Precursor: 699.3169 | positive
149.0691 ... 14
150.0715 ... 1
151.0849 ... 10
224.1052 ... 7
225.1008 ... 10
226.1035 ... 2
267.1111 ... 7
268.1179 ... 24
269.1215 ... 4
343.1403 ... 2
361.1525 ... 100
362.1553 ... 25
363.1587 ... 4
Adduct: [2M+Na]+
Neutral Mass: 338.1630
Formula: C20H22N2O3
Fragments: 361.1525 C20H22N2NaO3+, 267.1111 C14H16N2NaO2+, 225.1008 C12H14N2NaO+, 224.1052 C13H15NNaO+, 151.0849 C6H12N2NaO+, 149.0691 C6H10N2NaO+
Groups: amide, benzene ring, piperidine
Smiles: NC(=O)C1CCCN(C(=O)C(Oc2ccccc2)c2ccccc2)C1
Instrument: Bruker timsTOF Pro 2
Collision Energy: 20/40/60 eV combined
Ccs: 259.9
